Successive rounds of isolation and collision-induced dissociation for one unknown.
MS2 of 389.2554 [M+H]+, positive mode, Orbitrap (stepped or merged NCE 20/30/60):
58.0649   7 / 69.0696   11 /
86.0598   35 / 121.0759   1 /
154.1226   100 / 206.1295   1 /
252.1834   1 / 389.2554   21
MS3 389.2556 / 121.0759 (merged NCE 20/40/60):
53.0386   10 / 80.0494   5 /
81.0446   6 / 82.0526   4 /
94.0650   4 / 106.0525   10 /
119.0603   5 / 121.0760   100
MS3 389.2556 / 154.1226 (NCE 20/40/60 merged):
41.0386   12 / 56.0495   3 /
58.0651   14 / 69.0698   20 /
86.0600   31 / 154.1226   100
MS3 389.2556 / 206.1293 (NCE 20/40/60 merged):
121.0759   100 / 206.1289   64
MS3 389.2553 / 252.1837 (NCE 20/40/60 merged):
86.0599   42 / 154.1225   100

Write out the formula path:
C21H33N4O3+, minus C14H24N2O3 gives C7H9N2+
C21H33N4O3+, minus C12H17N3O2 gives C9H16NO+
C21H33N4O3+, minus C10H17NO2 gives C11H16N3O+
C21H33N4O3+, minus C7H9N2O gives C14H24N2O2+
Q: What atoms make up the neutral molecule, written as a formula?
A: C21H32N4O3
Q: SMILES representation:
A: CN(C)c1ncccc1OC1CCN(C(=O)C2COCCN2CC2CCC2)C1
